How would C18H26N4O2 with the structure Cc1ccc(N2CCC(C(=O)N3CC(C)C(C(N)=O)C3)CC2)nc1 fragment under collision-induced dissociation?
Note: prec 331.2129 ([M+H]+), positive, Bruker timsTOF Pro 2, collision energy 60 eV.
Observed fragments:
strong (>30%): 92.050 121.076 147.093
medium (5-30%): 93.058 109.076 133.076 145.076 146.084 159.092 173.108 175.124 185.109
